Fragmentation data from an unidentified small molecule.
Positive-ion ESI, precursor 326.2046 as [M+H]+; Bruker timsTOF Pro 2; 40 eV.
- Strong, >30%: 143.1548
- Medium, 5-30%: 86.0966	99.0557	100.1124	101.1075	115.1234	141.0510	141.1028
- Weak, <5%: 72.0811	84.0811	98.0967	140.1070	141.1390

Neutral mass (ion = [M+H]+): 326.2046 - 1.0073 = 325.1973 Da.
Accurate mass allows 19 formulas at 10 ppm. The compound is C17H25F2N3O (+2.3 ppm, 6 rings plus double bonds).
Fragment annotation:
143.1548 C8H19N2+, loss of C9H7F2NO
141.1390 C8H17N2+, loss of C9H9F2NO
141.1028 C7H13N2O+, loss of C10H13F2N
141.0510 C8H7F2+, loss of C9H19N3O
115.1234 C6H15N2+, loss of C11H11F2NO
101.1075 C5H13N2+, loss of C12H13F2NO
100.1124 C6H14N+, loss of C11H12F2N2O
99.0557 C4H7N2O+, loss of C13H19F2N
86.0966 C5H12N+, loss of C12H14F2N2O
Cleaved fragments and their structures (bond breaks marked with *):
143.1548 *N1CCCN(C(C)C)CC1
141.1390 *N1CCCN(C(C)C)CC1
141.0510 *C(c1ccccc1)C(F)F
101.1075 *N1CCCN(*)CC1
Assigned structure CC(C)N1CCCN(C(=O)NC(c2ccccc2)C(F)F)CC1; molecular formula C17H25F2N3O.
